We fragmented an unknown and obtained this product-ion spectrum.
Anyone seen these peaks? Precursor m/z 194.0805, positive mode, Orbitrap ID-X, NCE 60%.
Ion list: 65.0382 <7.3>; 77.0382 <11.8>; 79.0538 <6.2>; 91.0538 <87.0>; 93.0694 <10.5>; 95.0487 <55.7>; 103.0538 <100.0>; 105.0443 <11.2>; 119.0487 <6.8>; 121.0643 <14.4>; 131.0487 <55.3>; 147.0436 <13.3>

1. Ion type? [M+H]+
2. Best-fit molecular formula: C10H11NO3
3. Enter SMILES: NC1(C(=O)O)CCOc2ccccc21
